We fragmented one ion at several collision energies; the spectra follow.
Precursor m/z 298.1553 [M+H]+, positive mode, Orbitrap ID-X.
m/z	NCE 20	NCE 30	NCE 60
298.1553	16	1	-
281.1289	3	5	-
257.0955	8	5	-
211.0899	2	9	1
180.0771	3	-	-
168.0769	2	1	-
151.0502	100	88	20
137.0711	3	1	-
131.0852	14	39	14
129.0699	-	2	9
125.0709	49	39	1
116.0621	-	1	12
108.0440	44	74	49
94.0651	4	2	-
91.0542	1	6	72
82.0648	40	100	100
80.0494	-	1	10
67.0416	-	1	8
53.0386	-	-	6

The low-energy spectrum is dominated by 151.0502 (C7H7N2O2+), the high-energy spectrum by 82.0648 (C5H8N+).
- Key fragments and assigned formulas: 151.0502 C7H7N2O2+; 131.0852 C10H11+; 125.0709 C6H9N2O+; 116.0621 C9H8+; 108.0440 C6H6NO+; 91.0542 C7H7+; 82.0648 C5H8N+
- From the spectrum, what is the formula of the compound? C17H19N3O2
- Tentative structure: Cn1cc(C(N)=O)cc1C(=O)NCC1CC1c1ccccc1
